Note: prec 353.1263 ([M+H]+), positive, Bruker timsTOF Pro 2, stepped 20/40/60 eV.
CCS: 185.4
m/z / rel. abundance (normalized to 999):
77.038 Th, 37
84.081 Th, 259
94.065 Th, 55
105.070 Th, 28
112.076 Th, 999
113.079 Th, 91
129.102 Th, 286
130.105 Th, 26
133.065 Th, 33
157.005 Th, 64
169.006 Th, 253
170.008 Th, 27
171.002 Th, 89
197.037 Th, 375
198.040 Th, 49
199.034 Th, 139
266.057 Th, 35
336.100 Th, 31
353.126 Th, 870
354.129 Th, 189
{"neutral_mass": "352.1190", "precursor_ion": "C17H22ClN2O4+", "formula": "C17H21ClN2O4", "groups": "amide, benzene ring, piperidine, aryl chloride", "smiles": "NC(=O)C1CCN(C(=O)Cc2cc(Cl)c3c(c2)OCCCO3)CC1"}
